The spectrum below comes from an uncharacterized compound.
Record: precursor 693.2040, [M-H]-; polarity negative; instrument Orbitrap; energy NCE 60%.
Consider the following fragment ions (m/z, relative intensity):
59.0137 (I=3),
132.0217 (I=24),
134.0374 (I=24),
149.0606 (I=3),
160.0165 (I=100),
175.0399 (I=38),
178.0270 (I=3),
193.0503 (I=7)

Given [M-H]-, one obtains M = 693.2040 + 1.0073 = 694.2113 Da.
Exam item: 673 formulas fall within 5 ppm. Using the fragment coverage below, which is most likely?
C27H35N8O12P +0.1 ppm, 100%
C39H36Cl2N4O4 -0.1 ppm, 100%
C34H32F6N2O7 -0.1 ppm, 100%
C28H35ClN8O11 -0.2 ppm, 100%
C32H38O17 +0.5 ppm, 100%
Result: C32H38O17 (+0.5 ppm, RDBE 14). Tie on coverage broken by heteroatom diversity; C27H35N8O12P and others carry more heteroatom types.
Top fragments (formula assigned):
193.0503 C10H9O4-, loss of C22H28O13
178.0270 C9H6O4-, loss of C23H31O13
175.0399 C10H7O3-, loss of C22H30O14
160.0165 C9H4O3-, loss of C23H33O14
149.0606 C9H9O2-, loss of C23H28O15
134.0374 C8H6O2-, loss of C24H31O15
132.0217 C8H4O2-, loss of C24H33O15
Identify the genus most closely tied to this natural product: Smilax
Everything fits helonioside A, C32H38O17, SMILES COc1cc(C=CC(=O)OCC2OC(CO)(OC3OC(CO)C(O)C(O)C3O)C(OC(=O)C=Cc3ccc(O)c(OC)c3)C2O)ccc1O.
